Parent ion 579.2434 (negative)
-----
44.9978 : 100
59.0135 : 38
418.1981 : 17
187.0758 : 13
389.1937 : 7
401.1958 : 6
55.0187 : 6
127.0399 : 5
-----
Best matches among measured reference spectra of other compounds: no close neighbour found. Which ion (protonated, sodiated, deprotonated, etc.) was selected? [M+HCOO]-. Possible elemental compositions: C22H39N4O9P (-0.5 ppm), C22H39FN6O4S2 (-1.2 ppm), C21H34F3N8O3P (+1.6 ppm), C28H38O10 (-2.4 ppm), C26H39N4O4PS (+4.2 ppm); 171 CHNOPSFCl formulas within 5 ppm. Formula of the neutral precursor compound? C28H38O10. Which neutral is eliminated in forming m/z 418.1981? C6H9O5. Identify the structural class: Lipids and lipid-like molecules > Steroids and steroid derivatives > Steroid lactones. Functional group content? ester; lactone; ketone; alcohol; methoxy. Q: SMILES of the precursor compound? C=C1CC2C3(C)C(O)CC(=O)C(C)(C)C3C(O)C(OC(C)=O)C2(C)C2C(=O)OC(C)(C(=O)OC)C(=O)C12C. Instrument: Orbitrap ID-X. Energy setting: NCE 60%.
